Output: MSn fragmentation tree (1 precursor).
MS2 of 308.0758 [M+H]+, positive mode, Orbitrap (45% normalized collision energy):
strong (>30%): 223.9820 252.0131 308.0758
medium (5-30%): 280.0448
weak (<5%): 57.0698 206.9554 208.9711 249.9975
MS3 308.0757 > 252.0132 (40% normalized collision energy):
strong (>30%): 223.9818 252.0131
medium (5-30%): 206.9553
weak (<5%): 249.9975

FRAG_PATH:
C14H19BrN3+ -(C4H8)-> C10H11BrN3+
Which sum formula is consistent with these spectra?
C14H18BrN3
Elucidated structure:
CCCCN(CC)c1ncnc2ccc(Br)cc12
